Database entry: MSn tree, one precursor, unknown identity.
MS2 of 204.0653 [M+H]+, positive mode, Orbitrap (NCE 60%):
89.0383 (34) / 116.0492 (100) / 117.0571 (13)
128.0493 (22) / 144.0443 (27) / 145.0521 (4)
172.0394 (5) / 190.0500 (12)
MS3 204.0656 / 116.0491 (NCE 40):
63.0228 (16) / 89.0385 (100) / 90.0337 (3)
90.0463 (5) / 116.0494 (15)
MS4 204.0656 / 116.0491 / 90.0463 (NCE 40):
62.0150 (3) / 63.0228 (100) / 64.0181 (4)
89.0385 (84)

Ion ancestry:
C11H10NO3+, minus C3H4O3 gives C8H6N+, minus CN gives C7H6+
Formula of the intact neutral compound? C11H9NO3
What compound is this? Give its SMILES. COc1c(C(=O)O)cnc2ccccc12
